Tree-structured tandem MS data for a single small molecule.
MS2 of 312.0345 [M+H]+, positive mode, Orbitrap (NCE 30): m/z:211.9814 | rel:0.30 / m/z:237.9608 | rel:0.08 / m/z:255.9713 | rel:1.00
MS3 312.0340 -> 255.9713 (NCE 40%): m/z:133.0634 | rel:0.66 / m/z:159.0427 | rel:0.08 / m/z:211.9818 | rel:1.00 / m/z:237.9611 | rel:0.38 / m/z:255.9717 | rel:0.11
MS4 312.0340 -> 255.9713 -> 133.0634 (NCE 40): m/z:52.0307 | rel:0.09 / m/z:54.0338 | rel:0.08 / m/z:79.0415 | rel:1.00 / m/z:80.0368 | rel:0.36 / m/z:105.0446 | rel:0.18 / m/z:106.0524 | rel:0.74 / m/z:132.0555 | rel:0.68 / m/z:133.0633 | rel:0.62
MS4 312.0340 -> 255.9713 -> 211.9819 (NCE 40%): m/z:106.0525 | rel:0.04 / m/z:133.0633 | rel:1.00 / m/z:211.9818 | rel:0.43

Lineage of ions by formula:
C12H15BrN3O2+ -(C4H8)-> C8H7BrN3O2+ -(CBrO2)-> C7H7N3+
C12H15BrN3O2+ -(C4H8)-> C8H7BrN3O2+ -(CO2)-> C7H7BrN3+
- So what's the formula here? C12H14BrN3O2
- Structure, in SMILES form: CC(C)(C)OC(=O)Nc1ccc2ncc(Br)n2c1
